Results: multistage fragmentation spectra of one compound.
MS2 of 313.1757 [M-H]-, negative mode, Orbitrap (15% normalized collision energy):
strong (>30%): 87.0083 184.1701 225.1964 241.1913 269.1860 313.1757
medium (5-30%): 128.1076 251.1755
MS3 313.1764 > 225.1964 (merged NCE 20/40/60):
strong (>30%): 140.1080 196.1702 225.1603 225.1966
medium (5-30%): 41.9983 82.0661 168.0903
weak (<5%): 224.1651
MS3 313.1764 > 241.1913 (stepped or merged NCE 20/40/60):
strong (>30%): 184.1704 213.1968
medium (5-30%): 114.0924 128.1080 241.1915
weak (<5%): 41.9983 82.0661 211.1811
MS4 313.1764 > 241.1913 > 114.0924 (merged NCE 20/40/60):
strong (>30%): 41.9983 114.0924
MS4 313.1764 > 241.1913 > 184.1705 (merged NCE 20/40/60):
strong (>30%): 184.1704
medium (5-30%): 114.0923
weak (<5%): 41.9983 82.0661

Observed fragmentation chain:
C15H25N2O5- -(C2O4)-> C13H25N2O-
C15H25N2O5- -(C2O3)-> C13H25N2O2- -(C7H13NO)-> C6H12NO-
C15H25N2O5- -(C2O3)-> C13H25N2O2- -(C2H3NO)-> C11H22NO-
{"formula": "C15H26N2O5", "name": "e-64c", "smiles": "CC(C)CCNC(=O)C(CC(C)C)NC(=O)C1OC1C(=O)O"}
